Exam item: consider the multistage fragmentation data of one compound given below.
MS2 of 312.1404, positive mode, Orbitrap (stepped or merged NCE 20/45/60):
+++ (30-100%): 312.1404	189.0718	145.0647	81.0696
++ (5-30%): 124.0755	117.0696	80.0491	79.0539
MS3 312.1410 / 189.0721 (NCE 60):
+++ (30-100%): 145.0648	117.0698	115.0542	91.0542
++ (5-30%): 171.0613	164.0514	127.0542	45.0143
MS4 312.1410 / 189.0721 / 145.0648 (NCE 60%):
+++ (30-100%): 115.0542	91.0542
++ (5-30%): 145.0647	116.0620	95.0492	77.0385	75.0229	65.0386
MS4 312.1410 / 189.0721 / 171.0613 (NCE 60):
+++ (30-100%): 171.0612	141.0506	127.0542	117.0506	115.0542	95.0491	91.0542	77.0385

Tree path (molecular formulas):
C17H19BNO4+, minus C7H9NO gives C10H10BO3+, minus BHO2 gives C10H9O+
C17H19BNO4+, minus C7H9NO gives C10H10BO3+, minus H2O gives C10H8BO2+
ADDUCT	[M+H-H2O]+
FORMULA	C17H20BNO5
SMILES	O=C(NC(Cc1coc2ccccc12)B(O)O)C1CC2CCC1O2
